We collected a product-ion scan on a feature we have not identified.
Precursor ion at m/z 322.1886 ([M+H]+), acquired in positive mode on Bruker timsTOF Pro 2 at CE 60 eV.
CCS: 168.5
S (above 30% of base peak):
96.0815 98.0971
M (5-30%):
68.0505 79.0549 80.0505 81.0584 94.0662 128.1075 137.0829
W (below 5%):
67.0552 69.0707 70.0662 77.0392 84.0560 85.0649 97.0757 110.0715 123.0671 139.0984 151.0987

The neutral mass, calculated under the [M+H]+ assumption, is 322.1886 - 1.0073 = 321.1813 Da.
Taking C15H23N5O3 from the 18 candidates at 10 ppm (+3.8 ppm error, RDBE 7).
Here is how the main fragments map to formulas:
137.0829 C6H9N4+, loss of C9H15NO3
128.1075 C7H14NO+, loss of C8H10N4O2
98.0971 C6H12N+, loss of C9H12N4O3
96.0815 C6H10N+, loss of C9H14N4O3
94.0662 C6H8N+, loss of C9H16N4O3
81.0584 C5H7N+, loss of C10H17N4O3
80.0505 C5H6N+, loss of C10H18N4O3
79.0549 C6H7+, loss of C9H17N5O3
68.0505 C4H6N+, loss of C11H18N4O3
Observed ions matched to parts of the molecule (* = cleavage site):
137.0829 *N1CCn2nc(C)nc2C1
Compound: 3-methoxy-1-(2-{2-methyl-5H,6H,7H,8H-[1,2,4]triazolo[1,5-a]pyrazin-7-yl}-2-oxoethyl)azepan-2-one. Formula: C15H23N5O3. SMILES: COC1CCCCN(CC(=O)N2CCn3nc(C)nc3C2)C1=O.
